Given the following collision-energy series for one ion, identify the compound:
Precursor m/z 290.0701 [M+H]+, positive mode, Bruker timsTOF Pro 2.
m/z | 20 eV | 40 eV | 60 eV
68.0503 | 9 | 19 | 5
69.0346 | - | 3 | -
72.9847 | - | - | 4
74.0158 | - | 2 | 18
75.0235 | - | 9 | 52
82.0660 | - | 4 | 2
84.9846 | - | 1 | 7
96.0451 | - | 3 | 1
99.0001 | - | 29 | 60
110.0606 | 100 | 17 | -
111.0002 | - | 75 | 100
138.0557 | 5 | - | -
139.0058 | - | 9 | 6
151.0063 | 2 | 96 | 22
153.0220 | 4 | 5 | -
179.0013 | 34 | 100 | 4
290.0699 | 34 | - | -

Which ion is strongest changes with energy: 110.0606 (C6H8NO+) at the low end, 111.0002 (C6H4Cl+) at the high end.
FRAGMENTS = 179.0013 C8H4ClN2O+, 151.0063 C7H4ClN2+, 111.0002 C6H4Cl+, 110.0606 C6H8NO+, 75.0235 C6H3+, 74.0158 C6H2+, 68.0503 C4H6N+
FORMULA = C14H12ClN3O2
SMILES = Cc1noc(C)c1Cc1nc(-c2ccccc2Cl)no1
